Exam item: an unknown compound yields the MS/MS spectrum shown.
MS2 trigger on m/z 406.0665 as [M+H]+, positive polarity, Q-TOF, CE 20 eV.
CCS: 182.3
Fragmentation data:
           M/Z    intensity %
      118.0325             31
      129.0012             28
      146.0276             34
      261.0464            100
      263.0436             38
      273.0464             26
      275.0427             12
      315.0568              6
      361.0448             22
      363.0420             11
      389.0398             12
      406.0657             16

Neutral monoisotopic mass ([M+H]+): 406.0665 - 1.0073 = 405.0592 Da
formula_candidates=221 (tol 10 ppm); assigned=C15H20ClN3O4S2; error=+2.1 ppm; rdbe=7
Main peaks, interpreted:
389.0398 C15H18ClN2O4S2+, loss of ammonia (H3N)
361.0448 C14H18ClN2O3S2+, loss of formamide (or NH3 + CO) (CH3NO)
315.0568 C13H16ClN2O3S+, loss of C2H5NOS
273.0464 C11H14ClN2O2S+, loss of C4H7NO2S
261.0464 C10H14ClN2O2S+, loss of C5H7NO2S
146.0276 C5H8NO2S+, loss of C10H13ClN2O2S
129.0012 C5H5O2S+, loss of C10H16ClN3O2S
118.0325 C4H8NOS+, loss of C11H13ClN2O3S
So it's NC(=O)CSCCC(=O)Nc1ccc(Cl)c(S(=O)(=O)N2CCCC2)c1, which fits C15H20ClN3O4S2.
